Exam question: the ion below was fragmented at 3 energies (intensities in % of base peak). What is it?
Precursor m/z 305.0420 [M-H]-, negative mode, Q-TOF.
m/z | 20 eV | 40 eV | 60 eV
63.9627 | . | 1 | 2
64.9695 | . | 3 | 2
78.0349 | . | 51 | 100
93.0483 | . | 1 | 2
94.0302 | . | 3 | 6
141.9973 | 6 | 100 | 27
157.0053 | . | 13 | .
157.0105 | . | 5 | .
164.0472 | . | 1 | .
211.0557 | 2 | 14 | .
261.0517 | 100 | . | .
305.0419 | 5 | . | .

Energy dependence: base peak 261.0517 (C10H11F2N2O2S-) at low CE -> 78.0349 (C5H4N-) at high CE.
1. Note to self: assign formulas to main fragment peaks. 261.0517 C10H11F2N2O2S-, 211.0557 C9H11N2O2S-, 141.9973 C5H4NO2S-, 78.0349 C5H4N-
2. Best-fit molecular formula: C11H12F2N2O4S
3. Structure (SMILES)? O=C(O)c1ccc(S(=O)(=O)NCCC2CC2(F)F)cn1
